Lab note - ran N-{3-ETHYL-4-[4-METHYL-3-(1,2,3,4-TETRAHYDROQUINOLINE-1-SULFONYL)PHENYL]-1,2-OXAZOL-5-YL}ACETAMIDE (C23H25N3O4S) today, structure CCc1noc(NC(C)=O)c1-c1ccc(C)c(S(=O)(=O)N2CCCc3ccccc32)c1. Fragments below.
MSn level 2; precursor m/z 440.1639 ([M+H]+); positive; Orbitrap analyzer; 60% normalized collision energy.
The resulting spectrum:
| m/z | rel. int. |
|---|---|
| 117.0568 | 28 |
| 118.0647 | 29 |
| 132.0803 | 417 |
| 133.0881 | 999 |
| 144.0803 | 28 |
| 148.0752 | 50 |
| 156.0804 | 33 |
| 157.0881 | 46 |
| 158.0960 | 24 |
| 185.0832 | 30 |
